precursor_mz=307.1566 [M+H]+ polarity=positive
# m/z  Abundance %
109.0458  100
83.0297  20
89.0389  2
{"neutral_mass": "306.1492", "formula": "C15H19FN4O2", "precursor_ion": "C15H20FN4O2+", "fragments": "109.0458 C7H6F+", "smiles": "c1cc(F)ccc1CN(CCCC(=O)O)Cc1cn(C)nn1", "name": "4-{[(4-fluorophenyl)methyl][(1-methyl-1H-1,2,3-triazol-4-yl)methyl]amino}butanoic acid", "instrument": "Bruker timsTOF Pro 2", "collision_energy": "60 eV", "ccs": "168.1"}
